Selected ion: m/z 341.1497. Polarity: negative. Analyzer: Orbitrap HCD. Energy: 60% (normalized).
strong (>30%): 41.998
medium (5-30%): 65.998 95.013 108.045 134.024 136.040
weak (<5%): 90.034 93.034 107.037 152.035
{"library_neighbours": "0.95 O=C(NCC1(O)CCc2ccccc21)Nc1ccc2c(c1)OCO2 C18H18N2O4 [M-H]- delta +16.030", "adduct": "[M-H]-", "neutral_mass": "342.1580", "candidate_formulas": "C13H23N6O3P (+0.1 ppm), C19H22N2O4 (-2.9 ppm), C13H27ClN2O6 (+3.5 ppm), C15H18N8O2 (+5.0 ppm); 26 CHNOPSFCl formulas within 5 ppm", "formula": "C19H22N2O4", "fragments": "136.040 C7H6NO2-; 134.024 C7H4NO2-; 108.045 C6H6NO-; 95.013 C5H3O2-; 41.998 CNO-", "smiles": "N(C(=O)NCC(C)(O)CCc1ccccc1)c1ccc2c(c1)OCO2"}
